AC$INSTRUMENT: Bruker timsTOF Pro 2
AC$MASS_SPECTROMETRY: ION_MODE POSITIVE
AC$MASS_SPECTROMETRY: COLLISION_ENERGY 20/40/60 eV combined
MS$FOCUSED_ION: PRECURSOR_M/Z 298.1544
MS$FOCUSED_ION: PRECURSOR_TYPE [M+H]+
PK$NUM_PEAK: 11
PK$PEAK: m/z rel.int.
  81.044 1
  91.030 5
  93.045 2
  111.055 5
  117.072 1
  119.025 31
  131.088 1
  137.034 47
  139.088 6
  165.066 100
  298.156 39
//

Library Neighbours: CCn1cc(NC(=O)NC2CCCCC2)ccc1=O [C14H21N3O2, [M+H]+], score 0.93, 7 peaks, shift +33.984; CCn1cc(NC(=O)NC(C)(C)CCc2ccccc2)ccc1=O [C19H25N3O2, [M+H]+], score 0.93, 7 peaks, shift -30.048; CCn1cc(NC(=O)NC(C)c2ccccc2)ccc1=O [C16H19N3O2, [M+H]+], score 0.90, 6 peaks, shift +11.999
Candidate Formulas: C9H23N5O4S (+0.2 ppm), C17H19N3O2 (-2.0 ppm), C10H24FN5S2 (+4.7 ppm), C15H18F3N3 (+6.2 ppm); 22 CHNOPSFCl formulas within 10 ppm
Formula: C17H19N3O2
Fragments: 165.066 C8H9N2O2+; 139.088 C7H11N2O+; 137.034 C6H5N2O2+; 119.025 C6H3N2O+; 111.055 C5H7N2O+; 91.030 C5H3N2+
Smiles: CCn1cc(NC(=O)NC2Cc3ccccc3C2)ccc1=O
